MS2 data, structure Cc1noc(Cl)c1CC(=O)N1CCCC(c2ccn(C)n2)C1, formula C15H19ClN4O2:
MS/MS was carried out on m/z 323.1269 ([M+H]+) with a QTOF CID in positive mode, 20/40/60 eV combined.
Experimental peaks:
above 30% of base peak: 323.127 [C15H20ClN4O2+], 95.061 [C5H7N2+]
5-30%: 166.135 [C9H16N3+], 149.108 [C9H13N2+], 287.150 [C15H19N4O2+], 164.119 [C9H14N3+], 97.077 [C5H9N2+], 192.113 [C10H14N3O+]
CCS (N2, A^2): 164.8
